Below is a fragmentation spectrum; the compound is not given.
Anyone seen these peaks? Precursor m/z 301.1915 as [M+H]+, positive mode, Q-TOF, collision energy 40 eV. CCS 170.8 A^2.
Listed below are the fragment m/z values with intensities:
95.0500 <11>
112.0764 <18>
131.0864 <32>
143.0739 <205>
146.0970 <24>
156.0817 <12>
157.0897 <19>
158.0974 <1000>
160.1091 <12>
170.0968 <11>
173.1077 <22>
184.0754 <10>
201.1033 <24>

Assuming [M+H]+, subtracting the adduct gives 301.1915 - 1.0073 = 300.1842 Da for the neutral.
Candidates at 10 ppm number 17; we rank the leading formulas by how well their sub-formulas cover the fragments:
C18H24N2O2 +1.5 ppm, 96%
C8H22F2N8O2 +2.8 ppm, 81%
C9H26FN6O2P +1.1 ppm, 79%
Best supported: C18H24N2O2, mass error +1.5 ppm, RDBE 8.
Major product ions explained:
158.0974 C11H12N+, loss of C7H13NO2
143.0739 C10H9N+, loss of C8H16NO2
Compound: COC1(CC(=O)NCCc2c[nH]c3c(C)cccc23)CCC1; Formula: C18H24N2O2
